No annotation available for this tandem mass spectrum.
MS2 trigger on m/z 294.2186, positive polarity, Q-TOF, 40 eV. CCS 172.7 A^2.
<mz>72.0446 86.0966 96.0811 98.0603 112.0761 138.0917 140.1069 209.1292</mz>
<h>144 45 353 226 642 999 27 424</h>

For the [M+H]+ case the neutral comes to 294.2186 - 1.0073 = 293.2113 Da.
Only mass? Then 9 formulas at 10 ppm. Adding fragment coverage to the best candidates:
C9H27N9S +1.1 ppm, 65%
C16H27N3O2 +3.4 ppm, 100%
C9H24FN9O +8.7 ppm, 65%
C11H25F2N7 -9.0 ppm, 85%
Checked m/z 209.1292 again - fits C11H17N2O2+ under C16H27N3O2, nothing fits under C11H25F2N7.
Since C16H27N3O2 explains more fragment intensity than any rival, it was chosen (+3.4 ppm, RDBE 5).
Main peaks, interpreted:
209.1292 C11H17N2O2+, loss of C5H11N
138.0917 C8H12NO+, loss of C8H16N2O
112.0761 C6H10NO+, loss of C10H18N2O
98.0603 C5H8NO+, loss of C11H20N2O
96.0811 C6H10N+, loss of C10H18N2O2
Likely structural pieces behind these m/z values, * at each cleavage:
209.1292 *CCNC(=O)C(C)(C)c1c(C)noc1C
138.0917 *C(C)(C)c1c(C)noc1C
112.0761 *CCNC(=O)C(*)(C)C
98.0603 *c1c(C)noc1C
We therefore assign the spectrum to CCN(CCNC(=O)C(C)(C)c1c(C)noc1C)C1CC1, a compound of formula C16H27N3O2.
